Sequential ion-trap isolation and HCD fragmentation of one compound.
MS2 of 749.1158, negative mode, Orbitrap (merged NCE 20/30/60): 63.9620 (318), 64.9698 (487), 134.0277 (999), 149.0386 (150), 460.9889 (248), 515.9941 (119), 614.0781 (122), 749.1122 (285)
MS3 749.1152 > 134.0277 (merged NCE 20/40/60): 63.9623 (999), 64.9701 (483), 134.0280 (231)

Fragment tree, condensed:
C33H30Cl2F3N6O3S2- -(C29H22Cl2F3N5OS)-> C4H8NO2S-
- What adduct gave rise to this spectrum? [M-H]-
- What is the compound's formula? C33H31Cl2F3N6O3S2
- Name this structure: CB1-IN-1
- Tentative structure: O=C(NN1CCCCC1)c1nn(-c2ccc(Cl)cc2Cl)c(-c2ccc(C#Cc3ccc(C(F)(F)F)cc3)s2)c1CNS(=O)(=O)N1CCCC1
